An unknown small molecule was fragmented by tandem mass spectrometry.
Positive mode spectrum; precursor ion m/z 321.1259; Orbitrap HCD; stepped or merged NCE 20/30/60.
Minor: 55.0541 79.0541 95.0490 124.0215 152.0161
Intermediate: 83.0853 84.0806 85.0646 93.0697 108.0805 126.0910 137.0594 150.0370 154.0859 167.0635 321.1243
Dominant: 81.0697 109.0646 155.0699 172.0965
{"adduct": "[M+H]+", "formula": "C16H20N2O3S", "smiles": "Cc1cccc(NC(=S)NC(=O)CC2CC(C)(C)OC2=O)c1"}
